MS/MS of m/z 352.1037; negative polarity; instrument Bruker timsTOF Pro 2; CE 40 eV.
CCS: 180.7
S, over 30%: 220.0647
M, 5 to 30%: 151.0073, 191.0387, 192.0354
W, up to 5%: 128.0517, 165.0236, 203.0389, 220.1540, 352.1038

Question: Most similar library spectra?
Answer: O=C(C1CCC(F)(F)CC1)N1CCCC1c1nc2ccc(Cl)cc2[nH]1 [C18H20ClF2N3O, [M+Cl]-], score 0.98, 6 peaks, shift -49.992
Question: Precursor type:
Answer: [M-H]-
Question: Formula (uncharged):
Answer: C17H18ClF2N3O
Question: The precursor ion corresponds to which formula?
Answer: C17H17ClF2N3O-
Question: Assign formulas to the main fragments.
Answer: 220.0647 C11H11ClN3-, 151.0073 C7H4ClN2-
Question: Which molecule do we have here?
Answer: 5-chloro-2-[1-(3,3-difluorocyclopentanecarbonyl)pyrrolidin-2-yl]-1H-1,3-benzodiazole
Question: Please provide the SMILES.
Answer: O=C(C1CCC(F)(F)C1)N1CCCC1c1nc2cc(Cl)ccc2[nH]1
